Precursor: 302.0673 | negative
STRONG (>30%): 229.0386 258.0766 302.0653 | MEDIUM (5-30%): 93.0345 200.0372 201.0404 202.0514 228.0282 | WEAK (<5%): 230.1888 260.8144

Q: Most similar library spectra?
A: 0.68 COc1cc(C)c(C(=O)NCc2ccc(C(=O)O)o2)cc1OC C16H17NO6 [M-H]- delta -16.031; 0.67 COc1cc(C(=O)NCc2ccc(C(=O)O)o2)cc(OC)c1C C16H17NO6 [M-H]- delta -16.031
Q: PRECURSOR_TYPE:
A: [M-H]-
Q: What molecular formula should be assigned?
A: C15H13NO6
Q: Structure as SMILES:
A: Cc1oc(CNC(=O)c2ccc3c(c2)OCO3)cc1C(=O)O
Q: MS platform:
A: Bruker timsTOF Pro 2
Q: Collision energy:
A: 20 eV
Q: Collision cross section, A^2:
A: 181.3
